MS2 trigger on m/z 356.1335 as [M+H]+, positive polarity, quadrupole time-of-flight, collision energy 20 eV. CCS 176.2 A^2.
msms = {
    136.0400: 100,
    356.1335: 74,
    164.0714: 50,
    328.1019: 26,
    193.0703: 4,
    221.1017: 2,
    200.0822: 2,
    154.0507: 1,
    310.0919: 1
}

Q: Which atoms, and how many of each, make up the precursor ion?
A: C15H17F3N5O2+
Q: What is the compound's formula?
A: C15H16F3N5O2
Q: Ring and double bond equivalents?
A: 9
Q: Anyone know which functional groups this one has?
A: amide; pyridine; trifluoromethyl
Q: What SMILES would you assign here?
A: CCOc1nc(C)ccc1C(=O)N1CCn2c(nnc2C(F)(F)F)C1
Q: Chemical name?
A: 2-ethoxy-6-methyl-3-[3-(trifluoromethyl)-5H,6H,7H,8H-[1,2,4]triazolo[4,3-a]pyrazine-7-carbonyl]pyridine
